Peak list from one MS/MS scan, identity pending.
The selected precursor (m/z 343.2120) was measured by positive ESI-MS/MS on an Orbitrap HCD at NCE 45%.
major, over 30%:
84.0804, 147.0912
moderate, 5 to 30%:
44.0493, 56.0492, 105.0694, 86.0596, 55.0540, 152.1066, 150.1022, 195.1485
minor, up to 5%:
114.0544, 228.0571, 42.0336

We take [M+H]+, so the intact neutral weighs 343.2120 - 1.0073 = 342.2047 Da.
Of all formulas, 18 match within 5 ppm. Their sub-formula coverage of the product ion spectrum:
C14H27ClN8 0.0 ppm, 86%
C12H23FN10O +2.0 ppm, 97%
C19H26N4O2 -2.5 ppm, 99%
On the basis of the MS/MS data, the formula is C19H26N4O2 (-2.5 ppm; 9 rings and double bonds).
Annotated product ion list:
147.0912 C9H11N2+, loss of C10H16N2O2
86.0596 C4H8NO+, loss of C15H19N3O
84.0804 C5H10N+, loss of C14H17N3O2; tetrahydropyridinium (piperidine type)
56.0492 C3H6N+, loss of C16H21N3O2
44.0493 C2H6N+, loss of C17H21N3O2
Correct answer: CCc1nc2ccccc2n1C1CCN(C(=O)C(C)NC(C)=O)CC1 with formula C19H26N4O2
